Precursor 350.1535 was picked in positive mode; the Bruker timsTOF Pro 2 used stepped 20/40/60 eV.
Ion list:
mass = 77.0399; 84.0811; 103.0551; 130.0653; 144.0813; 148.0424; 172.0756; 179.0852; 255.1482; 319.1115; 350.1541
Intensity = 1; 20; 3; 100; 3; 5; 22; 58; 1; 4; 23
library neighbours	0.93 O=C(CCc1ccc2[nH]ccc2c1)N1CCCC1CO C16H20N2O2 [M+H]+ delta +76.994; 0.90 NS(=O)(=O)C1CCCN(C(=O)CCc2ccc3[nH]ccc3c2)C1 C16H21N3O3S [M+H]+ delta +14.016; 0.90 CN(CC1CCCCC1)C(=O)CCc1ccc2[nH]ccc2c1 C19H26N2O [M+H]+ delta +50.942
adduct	[M+H]+
formula	C17H23N3O3S
precursor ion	C17H24N3O3S+
fragments	319.1115 C16H19N2O3S+; 172.0756 C11H10NO+; 148.0424 C5H10NO2S+; 130.0653 C9H8N+; 84.0811 C5H10N+
neutral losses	CH5N (methylamine) to 319.1115
diagnostic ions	84.0811 = tetrahydropyridinium (piperidine type)
smiles	CNS(=O)(=O)C1CCCN(C(=O)CCc2ccc3[nH]ccc3c2)C1
